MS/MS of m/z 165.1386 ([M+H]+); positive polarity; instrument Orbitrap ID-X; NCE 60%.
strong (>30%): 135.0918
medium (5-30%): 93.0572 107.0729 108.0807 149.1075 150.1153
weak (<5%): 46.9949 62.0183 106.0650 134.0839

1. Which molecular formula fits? C10H16N2
2. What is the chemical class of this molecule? Amines
3. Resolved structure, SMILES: CN(C)c1ccc(N(C)C)cc1
